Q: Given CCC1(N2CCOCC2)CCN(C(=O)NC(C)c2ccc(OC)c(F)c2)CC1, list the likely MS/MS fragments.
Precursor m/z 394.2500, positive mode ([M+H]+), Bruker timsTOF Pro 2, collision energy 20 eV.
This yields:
strong (>30%): 307.1822 394.2504
medium (5-30%): 153.0712 155.1182 181.1338 138.0914 88.0754
weak (<5%): 242.1870 112.1125
